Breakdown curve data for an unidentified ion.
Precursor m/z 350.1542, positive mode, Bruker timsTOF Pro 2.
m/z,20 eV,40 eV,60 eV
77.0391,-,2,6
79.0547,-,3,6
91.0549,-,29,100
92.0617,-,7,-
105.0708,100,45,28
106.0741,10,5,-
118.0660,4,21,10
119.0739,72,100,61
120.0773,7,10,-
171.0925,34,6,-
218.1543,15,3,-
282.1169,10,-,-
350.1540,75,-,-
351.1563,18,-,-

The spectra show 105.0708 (C8H9+) as the strongest signal at low energy, with 91.0549 (C7H7+) taking its place at high energy.
Which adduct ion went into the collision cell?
[M+H]+
What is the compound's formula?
C17H23N3O3S
Annotation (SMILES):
O=S(=O)(CC1CCOCC1)NCc1ccc(Cn2cccn2)cc1
